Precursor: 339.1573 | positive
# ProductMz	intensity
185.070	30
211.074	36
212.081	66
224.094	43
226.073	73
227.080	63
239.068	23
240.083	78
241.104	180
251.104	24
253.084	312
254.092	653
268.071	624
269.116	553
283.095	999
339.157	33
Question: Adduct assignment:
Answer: [M+H]+
Question: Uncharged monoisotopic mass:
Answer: 338.1491
Question: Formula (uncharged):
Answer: C17H18N6O2
Question: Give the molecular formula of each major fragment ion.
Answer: 283.095 C13H11N6O2+, 269.116 C13H13N6O+, 268.071 C12H8N6O2+, 253.084 C12H9N6O+, 226.073 C11H8N5O+
Question: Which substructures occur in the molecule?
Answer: lactam, aniline nitrogen, benzene ring, pyrazole, pyrimidine
Question: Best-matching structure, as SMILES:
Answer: c1(Nc2ncnc3[nH]ncc23)ccc2c(c1)N(C)C(=O)C(C)(C)CO2
Question: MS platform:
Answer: Bruker timsTOF Pro 2
Question: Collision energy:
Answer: 40 eV
Question: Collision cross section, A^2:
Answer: 183.2
